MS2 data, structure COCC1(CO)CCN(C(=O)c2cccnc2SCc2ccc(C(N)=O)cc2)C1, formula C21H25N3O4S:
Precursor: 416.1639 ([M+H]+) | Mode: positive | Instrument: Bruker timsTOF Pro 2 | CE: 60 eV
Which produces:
77.038;44(C6H5+) 79.054;33(C6H7+) 82.065;33(C5H8N+) 106.065;1000(C7H8N+) 107.049;87(C7H7O+) 134.060;302(C8H8NO+) 135.044;138(C8H7O2+) 138.001;48(C6H4NOS+) 165.012;61(C7H5N2OS+) 198.038;47(C12H8NS+) 226.032;21(C13H8NOS+) 281.096;108
